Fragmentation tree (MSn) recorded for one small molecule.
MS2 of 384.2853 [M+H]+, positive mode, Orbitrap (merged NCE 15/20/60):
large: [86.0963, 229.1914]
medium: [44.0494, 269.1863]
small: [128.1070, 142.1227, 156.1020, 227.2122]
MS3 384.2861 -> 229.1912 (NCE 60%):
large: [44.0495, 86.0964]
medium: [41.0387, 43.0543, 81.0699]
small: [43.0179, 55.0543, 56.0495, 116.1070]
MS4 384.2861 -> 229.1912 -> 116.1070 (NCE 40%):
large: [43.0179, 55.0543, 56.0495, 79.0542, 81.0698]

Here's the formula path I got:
C20H38N3O4+ -(C8H13NO2)-> C12H25N2O2+ -(C6H11NO)-> C6H14NO+
{"formula": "C20H37N3O4", "smiles": "CCCCC(C=O)NC(=O)C(CC(C)C)NC(=O)C(CC(C)C)NC(C)=O", "name": "Calpain inhibitor I"}
